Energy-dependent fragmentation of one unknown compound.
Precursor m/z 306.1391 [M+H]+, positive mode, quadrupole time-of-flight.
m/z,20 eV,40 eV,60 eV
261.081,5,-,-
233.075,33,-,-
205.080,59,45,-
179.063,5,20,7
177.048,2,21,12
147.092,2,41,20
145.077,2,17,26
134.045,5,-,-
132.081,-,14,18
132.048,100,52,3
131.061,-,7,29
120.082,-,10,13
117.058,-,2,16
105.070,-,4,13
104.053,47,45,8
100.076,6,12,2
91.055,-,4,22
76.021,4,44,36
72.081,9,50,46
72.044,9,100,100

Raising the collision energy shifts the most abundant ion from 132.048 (C5H10NOS+) to 72.044 (C3H6NO+).
Label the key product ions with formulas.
132.048 C5H10NOS+, 105.070 C8H9+, 104.053 C4H10NS+, 100.076 C5H10NO+, 91.055 C7H7+, 72.081 C4H10N+, 72.044 C3H6NO+
Predicted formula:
C14H19N5OS
Enter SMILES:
Cc1ccc(-n2nnnc2SC(C)C(=O)N(C)C)c(C)c1
